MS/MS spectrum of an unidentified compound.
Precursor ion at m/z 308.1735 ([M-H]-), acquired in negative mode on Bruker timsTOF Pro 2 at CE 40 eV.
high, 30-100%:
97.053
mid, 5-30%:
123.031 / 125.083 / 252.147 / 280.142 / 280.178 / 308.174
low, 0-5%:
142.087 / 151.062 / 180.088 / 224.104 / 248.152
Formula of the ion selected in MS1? C14H22N5O3-. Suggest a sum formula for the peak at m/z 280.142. C12H18N5O3-. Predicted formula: C14H23N5O3. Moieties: amide, lactam, methoxy. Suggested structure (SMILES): C(=O)(CN1CCCCC(OC)C1=O)Nc1nc(C)nn1CC.
